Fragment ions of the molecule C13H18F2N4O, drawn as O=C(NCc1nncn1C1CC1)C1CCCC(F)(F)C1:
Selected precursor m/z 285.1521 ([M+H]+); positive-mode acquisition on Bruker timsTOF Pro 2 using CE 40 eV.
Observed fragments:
|Ion m/z|rel_int|ion|
|---|---|---|
|139.098|999|C6H11N4+|
|122.071|436|C6H8N3+|
|119.067|71|C6H9F2+|
|110.072|751|C5H8N3+|
|99.061|557|C6H8F+|
|97.052|84||
|79.055|130||
|70.041|71|C2H4N3+|
CCS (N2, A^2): 163.4
